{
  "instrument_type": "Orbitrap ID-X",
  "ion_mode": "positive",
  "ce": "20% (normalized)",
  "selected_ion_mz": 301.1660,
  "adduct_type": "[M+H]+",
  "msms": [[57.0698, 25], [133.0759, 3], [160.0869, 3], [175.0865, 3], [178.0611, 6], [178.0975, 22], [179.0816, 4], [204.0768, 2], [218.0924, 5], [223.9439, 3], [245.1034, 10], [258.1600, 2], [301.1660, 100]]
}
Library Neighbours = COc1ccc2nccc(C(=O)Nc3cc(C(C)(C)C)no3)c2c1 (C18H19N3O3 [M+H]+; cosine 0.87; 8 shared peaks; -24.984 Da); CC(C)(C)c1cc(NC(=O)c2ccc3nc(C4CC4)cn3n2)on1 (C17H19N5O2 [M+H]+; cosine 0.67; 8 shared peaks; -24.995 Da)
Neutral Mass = 300.1586
Formula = C16H20N4O2
Fragments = 245.1034 C12H13N4O2+; 178.0975 C9H12N3O+; 57.0698 C4H9+
Neutral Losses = C4H8 (butene) to 245.1034
Name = N-(3-Tert-butyl-1,2-oxazol-5-yl)-2-cyclopropyl-6-methylpyrimidine-4-carboxamide
Smiles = Cc1cc(C(=O)Nc2cc(C(C)(C)C)no2)nc(C2CC2)n1
